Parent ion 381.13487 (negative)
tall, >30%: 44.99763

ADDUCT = [M+HCOO]-
NEUTRAL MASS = 336.1368
FORMULA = C14H20N6O2S
PRECURSOR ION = C15H21N6O4S-
GROUPS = sulfonamide
SMILES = Cc1nnc2ccc(N3CC(CN(C)S(=O)(=O)C4CC4)C3)nn12
INSTRUMENT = Orbitrap ID-X
COLLISION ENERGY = NCE 20%
